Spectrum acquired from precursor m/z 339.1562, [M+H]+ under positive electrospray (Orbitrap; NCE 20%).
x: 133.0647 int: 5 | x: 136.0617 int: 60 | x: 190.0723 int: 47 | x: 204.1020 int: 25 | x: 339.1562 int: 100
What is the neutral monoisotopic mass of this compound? 338.1491. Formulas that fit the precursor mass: C17H18N6O2 (-0.6 ppm), C14H22ClF3N4 (+1.2 ppm), C22H23FS (-4.5 ppm); 27 CHNOPSFCl formulas within 5 ppm. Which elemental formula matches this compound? C17H18N6O2. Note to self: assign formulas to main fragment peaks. 204.1020 C12H14NO2+; 190.0723 C8H8N5O+; 136.0617 C5H6N5+. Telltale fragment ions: 136.0617 = protonated adenine. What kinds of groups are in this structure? amide, benzene ring, imidazole, pyrimidine. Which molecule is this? 3-(6-amino-9H-purin-9-yl)-N-(3,4-dihydro-2H-1-benzopyran-3-yl)propanamide. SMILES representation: Nc1ncnc2c1ncn2CCC(=O)NC1COc2ccccc2C1.
